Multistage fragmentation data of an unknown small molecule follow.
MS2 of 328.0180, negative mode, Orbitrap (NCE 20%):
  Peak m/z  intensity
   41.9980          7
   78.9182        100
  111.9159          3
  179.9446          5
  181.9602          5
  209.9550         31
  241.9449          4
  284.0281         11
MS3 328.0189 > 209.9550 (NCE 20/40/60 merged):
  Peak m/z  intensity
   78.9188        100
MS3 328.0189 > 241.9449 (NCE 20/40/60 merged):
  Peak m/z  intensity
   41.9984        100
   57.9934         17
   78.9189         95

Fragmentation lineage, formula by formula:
C13H15BrNO4- -(C5H10O3)-> C8H5BrNO-
C13H15BrNO4- -(C5H10O)-> C8H5BrNO3-
{"adduct": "[M-H]-", "formula": "C13H16BrNO4", "smiles": "CC(C)(C)OC(=O)NC(C(=O)O)c1ccc(Br)cc1"}
